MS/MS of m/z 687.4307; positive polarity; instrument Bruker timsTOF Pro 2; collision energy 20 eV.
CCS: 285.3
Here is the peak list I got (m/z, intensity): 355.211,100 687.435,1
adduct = [2M+Na]+
formula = C18H28N4O2
